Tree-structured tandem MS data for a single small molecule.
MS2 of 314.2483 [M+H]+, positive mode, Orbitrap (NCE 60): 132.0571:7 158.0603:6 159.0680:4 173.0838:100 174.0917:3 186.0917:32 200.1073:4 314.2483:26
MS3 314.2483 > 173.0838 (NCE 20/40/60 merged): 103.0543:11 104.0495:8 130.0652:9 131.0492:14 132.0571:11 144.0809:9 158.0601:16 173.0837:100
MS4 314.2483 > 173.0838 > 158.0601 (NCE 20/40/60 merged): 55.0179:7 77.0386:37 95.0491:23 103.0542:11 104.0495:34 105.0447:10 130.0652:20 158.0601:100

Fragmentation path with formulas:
C21H32NO+ -(C10H21)-> C11H11NO+ -(CH3)-> C10H8NO+
formula	C21H31NO
class	Organoheterocyclic compounds > Quinolines and derivatives > Quinolones and derivatives
smiles	CCCCCCCCCCCc1cc(=O)c2ccccc2n1C
name	1-Methyl-2-undecylquinolin-4(1H)-one
